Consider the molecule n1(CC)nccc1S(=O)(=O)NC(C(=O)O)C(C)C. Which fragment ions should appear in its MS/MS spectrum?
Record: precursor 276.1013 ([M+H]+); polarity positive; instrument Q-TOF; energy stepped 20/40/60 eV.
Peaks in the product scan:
**Big peaks (over 30%)** 202.0650 [C7H12N3O2S+] / 230.0966 [C9H16N3O2S+] / 276.1020 [C10H18N3O4S+]
**Mid-size peaks (5 to 30%)** 70.0659 [C4H8N+] / 71.0738 [C4H9N+] / 114.9963 [C3H3N2OS+] / 130.9915 [C3H3N2O2S+] / 159.0234 [C5H7N2O2S+]
**Small peaks (up to 5%)** 68.0381 [C3H4N2+] / 72.0823 [C4H10N+] / 83.0248 / 88.0767 [C4H10NO+] / 97.0765 [C5H9N2+] / 138.1033 / 185.0388 [C7H9N2O2S+]
